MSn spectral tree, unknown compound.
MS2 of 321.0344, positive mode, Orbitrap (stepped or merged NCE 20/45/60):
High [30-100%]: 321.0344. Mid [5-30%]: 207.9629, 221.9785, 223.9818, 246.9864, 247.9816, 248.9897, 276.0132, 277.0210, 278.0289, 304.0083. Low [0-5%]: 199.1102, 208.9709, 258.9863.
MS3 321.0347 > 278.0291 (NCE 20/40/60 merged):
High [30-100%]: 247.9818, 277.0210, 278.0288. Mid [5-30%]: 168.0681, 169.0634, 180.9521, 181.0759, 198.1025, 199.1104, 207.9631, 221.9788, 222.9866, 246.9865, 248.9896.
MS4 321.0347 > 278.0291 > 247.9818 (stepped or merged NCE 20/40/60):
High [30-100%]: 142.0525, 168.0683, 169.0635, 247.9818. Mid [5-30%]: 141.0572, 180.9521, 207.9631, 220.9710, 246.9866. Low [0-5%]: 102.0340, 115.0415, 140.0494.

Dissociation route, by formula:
C13H14BrN4O+ -(CHNO)-> C12H13BrN3+ -(C2H6)-> C10H7BrN3+
{"adduct": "[M+H]+", "formula": "C13H13BrN4O", "smiles": "NC(=O)C1CCCN1c1ncnc2ccc(Br)cc12", "name": "1-(6-bromoquinazolin-4-yl)pyrrolidine-2-carboxamide"}
